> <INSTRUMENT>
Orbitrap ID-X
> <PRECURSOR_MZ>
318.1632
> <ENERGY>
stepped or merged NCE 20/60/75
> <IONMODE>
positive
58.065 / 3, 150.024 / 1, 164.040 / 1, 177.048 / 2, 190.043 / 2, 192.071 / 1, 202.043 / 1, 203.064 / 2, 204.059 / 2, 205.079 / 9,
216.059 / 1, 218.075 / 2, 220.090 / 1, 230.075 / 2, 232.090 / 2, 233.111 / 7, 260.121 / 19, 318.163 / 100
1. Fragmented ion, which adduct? [M+H]+
2. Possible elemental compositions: C17H23N3OS (-0.8 ppm), C9H25ClFN7S (-1.7 ppm), C14H21F2N3O3 (+2.6 ppm), C11H26Cl2FN5 (+3.1 ppm), C10H20FN9S (+4.0 ppm); 14 CHNOPSFCl formulas within 5 ppm
3. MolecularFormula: C17H23N3OS
4. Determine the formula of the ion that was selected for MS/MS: C17H24N3OS+
5. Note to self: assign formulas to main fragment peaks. 260.121 C14H18N3S+, 205.079 C11H13N2S+
6. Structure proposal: CC1CN(c2ncnc3sc4c(c23)CCCCC4)CC(C)O1
